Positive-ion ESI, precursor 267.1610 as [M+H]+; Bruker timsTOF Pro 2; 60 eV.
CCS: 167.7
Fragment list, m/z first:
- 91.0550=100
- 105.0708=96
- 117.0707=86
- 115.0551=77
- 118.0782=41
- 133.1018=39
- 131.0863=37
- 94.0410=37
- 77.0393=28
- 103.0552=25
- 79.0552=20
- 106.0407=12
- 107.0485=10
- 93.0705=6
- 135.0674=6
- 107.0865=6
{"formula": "C16H18N4", "smiles": "Cc1ccc(C(C)N(C)c2cnc(C#N)cn2)c(C)c1", "name": "5-{[1-(2,4-dimethylphenyl)ethyl](methyl)amino}pyrazine-2-carbonitrile"}
